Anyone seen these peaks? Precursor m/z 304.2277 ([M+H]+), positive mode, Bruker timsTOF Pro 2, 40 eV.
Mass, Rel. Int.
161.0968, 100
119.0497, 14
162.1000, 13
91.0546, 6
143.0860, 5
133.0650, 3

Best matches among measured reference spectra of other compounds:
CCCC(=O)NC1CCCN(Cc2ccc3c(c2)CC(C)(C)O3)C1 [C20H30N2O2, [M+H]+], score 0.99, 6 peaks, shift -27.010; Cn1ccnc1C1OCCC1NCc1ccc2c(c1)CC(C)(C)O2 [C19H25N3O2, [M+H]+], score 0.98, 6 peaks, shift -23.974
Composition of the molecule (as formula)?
C19H29NO2
Elucidated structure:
N(Cc1ccc2c(c1)CC(C)(C)O2)CC1(C(O)C(C)C)CC1
